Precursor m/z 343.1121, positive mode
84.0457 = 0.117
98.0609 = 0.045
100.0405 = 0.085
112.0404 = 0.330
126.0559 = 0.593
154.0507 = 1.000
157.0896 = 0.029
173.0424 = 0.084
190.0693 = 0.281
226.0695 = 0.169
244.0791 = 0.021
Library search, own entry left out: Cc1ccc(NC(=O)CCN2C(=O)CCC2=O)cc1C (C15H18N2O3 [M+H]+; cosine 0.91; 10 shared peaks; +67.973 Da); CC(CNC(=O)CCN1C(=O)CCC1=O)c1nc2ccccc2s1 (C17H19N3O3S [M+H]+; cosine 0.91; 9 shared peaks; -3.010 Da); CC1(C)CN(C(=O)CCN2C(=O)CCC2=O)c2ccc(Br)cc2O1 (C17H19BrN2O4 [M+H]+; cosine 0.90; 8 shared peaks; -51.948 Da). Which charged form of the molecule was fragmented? [M+H]+. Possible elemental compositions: C9H18F4N2O7 (-0.6 ppm), C11H24ClN4O2PS (+0.6 ppm), C8H14ClF3N10 (+1.4 ppm), C18H18N2O3S (+3.0 ppm), C10H16F6N2O4 (+9.9 ppm); 90 CHNOPSFCl formulas within 10 ppm. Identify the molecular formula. C18H18N2O3S. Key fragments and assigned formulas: 226.0695 C14H12NS+, 190.0693 C11H12NS+, 154.0507 C7H8NO3+, 126.0559 C6H8NO2+, 112.0404 C5H6NO2+. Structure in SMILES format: O=C1CCC(=O)N1CCC(=O)Nc1cccc(-c2sccc2C)c1. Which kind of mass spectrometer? Bruker timsTOF Pro 2. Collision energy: 40 eV. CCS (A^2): 187.5.
